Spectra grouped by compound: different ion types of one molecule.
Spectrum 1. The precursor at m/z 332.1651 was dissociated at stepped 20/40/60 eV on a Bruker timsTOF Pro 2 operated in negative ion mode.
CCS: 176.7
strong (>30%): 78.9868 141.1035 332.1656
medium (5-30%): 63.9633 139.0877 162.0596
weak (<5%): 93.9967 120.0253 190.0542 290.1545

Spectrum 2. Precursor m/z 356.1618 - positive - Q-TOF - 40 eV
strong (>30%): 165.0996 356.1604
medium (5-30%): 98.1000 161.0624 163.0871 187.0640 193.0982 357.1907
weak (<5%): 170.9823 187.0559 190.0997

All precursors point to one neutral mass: 333.1724 from 332.1651 as [M-H]-, 333.1726 from 356.1618 as [M+Na]+.
- What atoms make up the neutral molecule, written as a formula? C14H27N3O4S
- Assign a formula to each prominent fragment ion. from the [M+Na]+ precursor, 187.0640 C6H14NNaO2S+; 170.9823 C3H4N2NaO3S+; 165.0996 C7H14N2NaO+; 163.0871 C9H11N2O+
- Molecular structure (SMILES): CC(=O)NC1CCCN(C(=O)C(CC(C)C)NS(C)(=O)=O)C1
